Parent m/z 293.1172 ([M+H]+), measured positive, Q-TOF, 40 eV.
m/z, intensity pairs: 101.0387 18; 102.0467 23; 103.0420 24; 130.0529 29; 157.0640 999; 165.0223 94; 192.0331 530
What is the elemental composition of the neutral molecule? C14H17ClN4O. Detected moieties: tertiary amine; benzene ring; aryl chloride. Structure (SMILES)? CCOC1CN(Cc2ccc(Cl)cc2-n2cncn2)C1.
